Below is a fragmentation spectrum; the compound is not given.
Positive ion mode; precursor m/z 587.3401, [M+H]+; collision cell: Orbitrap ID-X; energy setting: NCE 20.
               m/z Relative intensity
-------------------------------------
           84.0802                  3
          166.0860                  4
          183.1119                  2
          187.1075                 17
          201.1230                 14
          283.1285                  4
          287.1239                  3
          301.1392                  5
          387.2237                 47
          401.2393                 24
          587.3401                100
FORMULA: C26H46N6O9
GROUPS: lactam
SMILES: O=C1CCC(=O)N(O)CCCCCNC(=O)CCC(=O)N(O)CCCCNC(=O)CCC(=O)N(O)CCCCCN1
NAME: desmethylenylnocardamine
